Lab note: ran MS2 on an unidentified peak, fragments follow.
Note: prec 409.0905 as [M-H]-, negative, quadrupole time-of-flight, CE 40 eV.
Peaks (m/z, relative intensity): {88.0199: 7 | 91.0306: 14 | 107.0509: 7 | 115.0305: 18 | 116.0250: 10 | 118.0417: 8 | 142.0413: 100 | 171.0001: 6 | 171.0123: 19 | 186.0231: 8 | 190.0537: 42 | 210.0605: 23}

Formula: C16H16F2N6O3S
Name: N-[3-(difluoromethyl)-[1,2,4]triazolo[4,3-b]pyridazin-6-yl]-1-(4-methoxybenzenesulfonyl)azetidin-3-amine
Smiles: COc1ccc(S(=O)(=O)N2CC(Nc3ccc4nnc(C(F)F)n4n3)C2)cc1
